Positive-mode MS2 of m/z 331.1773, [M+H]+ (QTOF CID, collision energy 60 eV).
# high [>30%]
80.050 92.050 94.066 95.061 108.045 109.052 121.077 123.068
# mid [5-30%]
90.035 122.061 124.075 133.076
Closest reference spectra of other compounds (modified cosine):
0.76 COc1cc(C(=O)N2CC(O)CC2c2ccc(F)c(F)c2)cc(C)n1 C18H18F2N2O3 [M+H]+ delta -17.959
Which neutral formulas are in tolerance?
C10H28ClN6O2P (+0.1 ppm), C17H22N4O3 (+2.5 ppm), C12H28FN2O5P (-5.9 ppm), C14H26N4O3S (-7.7 ppm); 39 CHNOPSFCl formulas within 10 ppm
Composition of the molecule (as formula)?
C17H22N4O3
Which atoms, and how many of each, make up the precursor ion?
C17H23N4O3+
Functional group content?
amide; alcohol; methoxy; pyridine; pyrrolidine; pyrazole
Assigned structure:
n1cc(C2CN(C(=O)c3cc(C)nc(OC)c3)CC2CO)cn1C
